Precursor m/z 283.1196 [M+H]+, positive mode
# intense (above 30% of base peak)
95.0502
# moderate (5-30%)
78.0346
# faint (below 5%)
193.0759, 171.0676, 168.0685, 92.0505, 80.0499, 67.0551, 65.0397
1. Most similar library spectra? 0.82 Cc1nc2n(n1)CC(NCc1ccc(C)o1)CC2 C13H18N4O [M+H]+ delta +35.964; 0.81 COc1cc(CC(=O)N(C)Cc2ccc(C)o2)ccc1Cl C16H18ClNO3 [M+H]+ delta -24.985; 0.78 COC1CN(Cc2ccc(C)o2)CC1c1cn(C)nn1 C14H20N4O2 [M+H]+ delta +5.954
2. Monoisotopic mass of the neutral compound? 282.1117
3. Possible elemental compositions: C9H20Cl2N6 (-1.2 ppm), C15H14N4O2 (+2.3 ppm), C8H19FN6S2 (+9.4 ppm); 25 CHNOPSFCl formulas within 10 ppm
4. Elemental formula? C15H14N4O2
5. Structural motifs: amide; pyridine; furan; pyrazole
6. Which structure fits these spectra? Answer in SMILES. Cc1ccc(Cn2nccc2NC(=O)c2ccccn2)o1
7. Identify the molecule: N-{1-[(5-methylfuran-2-yl)methyl]-1H-pyrazol-5-yl}pyridine-2-carboxamide
8. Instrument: Bruker timsTOF Pro 2
9. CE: 60 eV
10. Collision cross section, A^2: 243.7
